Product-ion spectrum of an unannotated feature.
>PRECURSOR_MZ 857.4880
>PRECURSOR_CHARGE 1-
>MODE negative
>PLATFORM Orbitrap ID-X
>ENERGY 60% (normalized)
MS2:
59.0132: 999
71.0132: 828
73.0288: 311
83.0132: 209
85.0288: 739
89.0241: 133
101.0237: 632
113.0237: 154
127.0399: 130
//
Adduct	[M+HCOO]-
Neutral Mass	812.4922
Precursor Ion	C44H73O16-
Fragments	101.0237 C4H5O3-, 85.0288 C4H5O2-, 73.0288 C3H5O2-, 71.0132 C3H3O2-, 59.0132 C2H3O2-
Diagnostic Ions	113.0237 = hexuronic-acid or hexose ring fragment, 59.0132 = acetate or sugar cross-ring ion
Formula	C43H72O14
Rdbe	8
Class	Lipids and lipid-like molecules / Prenol lipids
Np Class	Terpenoids / Triterpenoids
Groups	alcohol, methoxy, glycoside
Smiles	COC1C=C2C3CC(C)(C)CCC3(CO)C(O)CC2(C)C2(C)CCC3C(C)(CO)C(OC4OC(C)C(O)C(OC5OC(CO)C(O)C(O)C5O)C4O)CCC3(C)C12
Reported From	Bupleurum falcatum, Bupleurum scorzonerifolium, Bupleurum marginatum, Bupleurum chinense
